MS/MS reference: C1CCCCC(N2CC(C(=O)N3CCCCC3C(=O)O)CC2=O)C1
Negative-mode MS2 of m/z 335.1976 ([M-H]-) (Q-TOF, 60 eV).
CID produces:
81.0210 22
82.0287 13
109.0174 16
110.0236 11
110.0625 5
120.0457 3
122.0976 2
128.0721 100
138.0557 6
150.0923 32
166.0891 13
206.1177 22
CCS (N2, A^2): 187.5
